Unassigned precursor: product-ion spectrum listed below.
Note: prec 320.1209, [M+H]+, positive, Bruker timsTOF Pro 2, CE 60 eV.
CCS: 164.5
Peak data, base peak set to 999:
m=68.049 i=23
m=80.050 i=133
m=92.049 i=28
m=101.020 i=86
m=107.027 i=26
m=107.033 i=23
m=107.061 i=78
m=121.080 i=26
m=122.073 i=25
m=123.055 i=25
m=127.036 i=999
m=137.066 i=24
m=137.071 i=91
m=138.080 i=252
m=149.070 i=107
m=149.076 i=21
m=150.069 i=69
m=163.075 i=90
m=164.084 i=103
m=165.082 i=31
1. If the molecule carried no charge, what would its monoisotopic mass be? 319.1132
2. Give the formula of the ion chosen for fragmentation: C16H16F2N3O2+
3. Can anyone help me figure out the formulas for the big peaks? 149.070 C8H9N2O+, 137.071 C7H9N2O+, 127.036 C7H5F2+, 107.061 C6H7N2+, 80.050 C5H6N+
4. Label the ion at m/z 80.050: C5H6N+
5. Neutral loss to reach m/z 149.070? C8H7F2NO
6. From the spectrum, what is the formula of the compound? C16H15F2N3O2
7. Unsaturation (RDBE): 10
8. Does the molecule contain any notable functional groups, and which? amide, benzene ring, aryl fluoride
9. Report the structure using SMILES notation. Cn1nc2c(cc1=O)CN(C(=O)Cc1cccc(F)c1F)CC2
